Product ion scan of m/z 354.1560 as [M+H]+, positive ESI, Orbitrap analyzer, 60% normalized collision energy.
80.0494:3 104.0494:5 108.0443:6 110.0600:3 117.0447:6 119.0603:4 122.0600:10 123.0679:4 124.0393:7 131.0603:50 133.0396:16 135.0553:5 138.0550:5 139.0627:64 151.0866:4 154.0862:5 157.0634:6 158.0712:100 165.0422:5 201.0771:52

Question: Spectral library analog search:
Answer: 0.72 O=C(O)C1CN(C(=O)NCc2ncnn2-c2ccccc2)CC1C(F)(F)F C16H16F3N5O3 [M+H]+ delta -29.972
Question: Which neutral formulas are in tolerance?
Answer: C18H19N5O3 (-0.2 ppm), C17H27Cl2F2N (-0.4 ppm), C10H23N7O5S (+1.7 ppm), C13H28ClN5S2 (+3.6 ppm), C18H22ClF2N3 (+4.8 ppm); 26 CHNOPSFCl formulas within 5 ppm
Question: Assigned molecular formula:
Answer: C18H19N5O3
Question: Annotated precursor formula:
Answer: C18H20N5O3+
Question: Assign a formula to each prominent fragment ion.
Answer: 201.0771 C10H9N4O+, 158.0712 C9H8N3+, 139.0627 C7H9NO2+, 133.0396 C7H5N2O+, 131.0603 C8H7N2+
Question: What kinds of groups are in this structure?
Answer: methoxy, urea, benzene ring, pyridine, imidazole
Question: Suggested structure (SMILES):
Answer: COc1ccc(OC)c(NC(=O)NCc2cccnc2-n2ccnc2)c1
